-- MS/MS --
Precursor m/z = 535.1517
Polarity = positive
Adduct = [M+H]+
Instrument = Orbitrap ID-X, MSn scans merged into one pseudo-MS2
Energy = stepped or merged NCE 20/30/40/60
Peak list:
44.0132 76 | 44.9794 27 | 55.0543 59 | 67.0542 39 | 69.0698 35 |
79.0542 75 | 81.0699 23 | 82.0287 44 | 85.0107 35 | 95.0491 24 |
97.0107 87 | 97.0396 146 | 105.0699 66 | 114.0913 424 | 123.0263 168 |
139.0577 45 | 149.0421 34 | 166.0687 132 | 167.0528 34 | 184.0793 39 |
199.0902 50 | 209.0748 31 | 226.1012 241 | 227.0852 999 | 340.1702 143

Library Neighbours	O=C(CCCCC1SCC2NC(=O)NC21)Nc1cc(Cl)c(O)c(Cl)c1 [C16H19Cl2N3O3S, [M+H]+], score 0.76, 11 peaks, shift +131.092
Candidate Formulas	C20H30N4O9S2 (-1.9 ppm), C17H32Cl2F4N4O4S (-2.5 ppm), C26H20F2N6O5 (-3.6 ppm), C14H30Cl2F2N6O9 (+4.7 ppm); 312 CHNOPSFCl formulas within 5 ppm
Formula	C20H30N4O9S2
Fragments	226.1012 C10H16N3OS+; 123.0263 C7H7S+; 114.0913 C6H12NO+
Smiles	O=C(CCCCC1SCC2NC(=O)NC21)NCCCCCC(=O)ON1C(=O)CC(S(=O)(=O)O)C1=O
Name	Sulfo-nhs-LC-biotin
